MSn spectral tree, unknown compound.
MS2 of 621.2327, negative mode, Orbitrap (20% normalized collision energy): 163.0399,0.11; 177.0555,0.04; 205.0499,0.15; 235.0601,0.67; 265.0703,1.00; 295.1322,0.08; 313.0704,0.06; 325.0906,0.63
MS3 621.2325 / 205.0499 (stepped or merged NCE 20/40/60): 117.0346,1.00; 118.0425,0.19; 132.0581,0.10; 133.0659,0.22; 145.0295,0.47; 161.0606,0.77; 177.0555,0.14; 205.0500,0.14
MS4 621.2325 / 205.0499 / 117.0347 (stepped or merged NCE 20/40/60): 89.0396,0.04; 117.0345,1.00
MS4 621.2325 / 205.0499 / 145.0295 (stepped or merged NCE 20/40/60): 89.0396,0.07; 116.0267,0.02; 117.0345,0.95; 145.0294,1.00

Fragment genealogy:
C34H37O11-, minus C23H28O7 gives C11H9O4-, minus C3H4O3 gives C8H5O-
C34H37O11-, minus C23H28O7 gives C11H9O4-, minus C2H4O2 gives C9H5O2-
{"adduct": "[M-H]-", "formula": "C34H38O11", "smiles": "O=C(CCc1ccc(O)cc1)CC(CCc1ccc(O)cc1)OC1OC(COC(=O)C=Cc2ccc(O)cc2)C(O)C(O)C1O"}
